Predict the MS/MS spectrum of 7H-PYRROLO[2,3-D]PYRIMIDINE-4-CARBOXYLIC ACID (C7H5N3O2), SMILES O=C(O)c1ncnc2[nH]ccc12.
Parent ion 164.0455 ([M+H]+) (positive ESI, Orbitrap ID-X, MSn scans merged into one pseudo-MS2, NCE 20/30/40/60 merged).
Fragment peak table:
- ABUNDANT, >30%: 64.0180,108.0556,118.0398 [C6H4N3+],136.0505 [C6H6N3O+],164.0455 [C7H6N3O2+]
- LESS ABUNDANT, 5-30%: 54.0338,81.0446,82.0285,91.0289
- LOW ABUNDANCE, <5%: 52.0181,55.0178
